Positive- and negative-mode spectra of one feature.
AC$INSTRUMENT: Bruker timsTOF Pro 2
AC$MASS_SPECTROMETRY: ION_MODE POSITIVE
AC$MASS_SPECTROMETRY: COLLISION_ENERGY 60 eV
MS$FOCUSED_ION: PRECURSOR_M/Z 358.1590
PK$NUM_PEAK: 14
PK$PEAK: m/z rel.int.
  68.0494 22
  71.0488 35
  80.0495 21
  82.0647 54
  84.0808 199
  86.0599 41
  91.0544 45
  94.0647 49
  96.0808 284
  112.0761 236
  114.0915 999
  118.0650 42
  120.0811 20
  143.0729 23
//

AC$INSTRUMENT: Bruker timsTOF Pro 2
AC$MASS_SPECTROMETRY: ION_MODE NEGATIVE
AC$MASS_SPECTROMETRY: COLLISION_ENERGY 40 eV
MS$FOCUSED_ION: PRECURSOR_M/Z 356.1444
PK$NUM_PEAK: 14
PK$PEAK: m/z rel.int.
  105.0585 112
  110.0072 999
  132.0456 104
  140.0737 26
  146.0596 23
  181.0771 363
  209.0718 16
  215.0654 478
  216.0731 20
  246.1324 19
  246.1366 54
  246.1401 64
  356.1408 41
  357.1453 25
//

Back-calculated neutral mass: 357.1517 from 358.1590 as [M+H]+, 357.1517 from 356.1444 as [M-H]-.
FORMULA	C19H23N3O2S
FRAGMENTS	from the [M-H]- precursor, 246.1366 C14H18N2O2-, 215.0654 C12H11N2S-, 132.0456 C8H6NO-, 110.0072 C5H4NS-, 105.0585 C7H7N-
SMILES	O=C(CN1CCCC(O)C1)Nc1cccc(CSc2ccccn2)c1
